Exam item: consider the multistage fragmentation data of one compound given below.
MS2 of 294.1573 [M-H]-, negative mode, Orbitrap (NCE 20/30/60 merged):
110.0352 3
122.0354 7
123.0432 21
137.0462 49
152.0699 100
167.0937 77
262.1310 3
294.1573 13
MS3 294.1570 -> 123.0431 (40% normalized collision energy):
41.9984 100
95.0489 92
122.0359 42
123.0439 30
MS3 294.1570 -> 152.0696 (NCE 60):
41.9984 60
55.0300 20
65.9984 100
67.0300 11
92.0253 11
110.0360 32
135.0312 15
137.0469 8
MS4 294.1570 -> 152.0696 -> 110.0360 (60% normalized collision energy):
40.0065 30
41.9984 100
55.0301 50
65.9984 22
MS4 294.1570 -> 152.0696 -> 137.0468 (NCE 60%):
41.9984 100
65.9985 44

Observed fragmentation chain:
C13H20N5O3- -(C8H15N2O2)-> C5H5N3O-
C13H20N5O3- -(C7H12NO2)-> C6H8N4O- -(C2H4N)-> C4H4N3O-
C13H20N5O3- -(C7H12NO2)-> C6H8N4O- -(CH3)-> C5H5N4O-
Formula	C13H21N5O3
Smiles	COc1ncnc(N(C)C)c1NC(=O)NC1(C)CCOC1
Name	1-[4-(dimethylamino)-6-methoxypyrimidin-5-yl]-3-(3-methyloxolan-3-yl)urea
